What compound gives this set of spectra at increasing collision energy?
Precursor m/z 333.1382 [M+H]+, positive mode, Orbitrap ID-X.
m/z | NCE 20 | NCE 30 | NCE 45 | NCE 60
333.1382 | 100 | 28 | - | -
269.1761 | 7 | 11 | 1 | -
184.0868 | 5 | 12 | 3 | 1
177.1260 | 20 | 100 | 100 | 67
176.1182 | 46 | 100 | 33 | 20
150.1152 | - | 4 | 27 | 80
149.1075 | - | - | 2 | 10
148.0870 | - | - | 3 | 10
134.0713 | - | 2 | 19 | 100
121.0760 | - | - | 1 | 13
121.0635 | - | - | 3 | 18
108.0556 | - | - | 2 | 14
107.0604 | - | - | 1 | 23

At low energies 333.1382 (C16H21N4O2S+) dominates the spectrum; 134.0713 (C7H8N3+) does so at high energies.
Q: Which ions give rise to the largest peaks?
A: 177.1260 C10H15N3+; 176.1182 C10H14N3+; 150.1152 C9H14N2+; 148.0870 C8H10N3+; 134.0713 C7H8N3+; 121.0760 C7H9N2+; 121.0635 C6H7N3+; 108.0556 C5H6N3+
Q: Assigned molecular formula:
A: C16H20N4O2S
Q: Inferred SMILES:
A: Cc1ccc(S(=O)(=O)Nc2ccc(N3CCCCC3)nc2)cn1
